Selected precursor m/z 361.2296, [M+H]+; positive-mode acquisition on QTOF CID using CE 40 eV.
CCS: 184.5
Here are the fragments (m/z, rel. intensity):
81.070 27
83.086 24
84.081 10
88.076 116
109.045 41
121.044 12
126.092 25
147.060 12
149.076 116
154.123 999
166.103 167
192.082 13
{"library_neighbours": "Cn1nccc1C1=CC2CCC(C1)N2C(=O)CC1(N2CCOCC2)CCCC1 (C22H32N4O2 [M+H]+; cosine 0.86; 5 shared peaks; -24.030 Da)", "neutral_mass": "360.2213", "formula": "C21H29FN2O2", "smiles": "c1(F)cccc(C2(CNC(=O)CC3(N4CCOCC4)CCCC3)CC2)c1"}
